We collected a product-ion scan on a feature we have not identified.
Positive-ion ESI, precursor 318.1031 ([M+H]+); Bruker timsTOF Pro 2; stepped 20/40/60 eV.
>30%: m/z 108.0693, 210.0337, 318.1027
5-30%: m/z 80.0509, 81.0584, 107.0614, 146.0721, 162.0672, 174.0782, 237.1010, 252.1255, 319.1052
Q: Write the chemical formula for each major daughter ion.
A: 210.0337 C8H8N3O2S+; 146.0721 C8H8N3+; 108.0693 C6H8N2+; 107.0614 C6H7N2+; 80.0509 C5H6N+
Q: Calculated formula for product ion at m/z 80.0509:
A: C5H6N+
Q: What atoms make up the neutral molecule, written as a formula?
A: C14H15N5O2S
Q: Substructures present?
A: aniline nitrogen, sulfonamide, pyridine, pyrazole
Q: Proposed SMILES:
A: n1cc(C)ccc1NS(=O)(=O)c1cnc2c(c1)c(C)nn2C
